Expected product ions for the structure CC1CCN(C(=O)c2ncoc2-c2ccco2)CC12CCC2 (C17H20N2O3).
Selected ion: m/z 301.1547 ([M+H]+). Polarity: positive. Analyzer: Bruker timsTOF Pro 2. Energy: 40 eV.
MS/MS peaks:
strong (>30%): 106.0296 162.0194
medium (5-30%): 134.0247
weak (<5%): 78.0350 81.0711
CCS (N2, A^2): 166.6
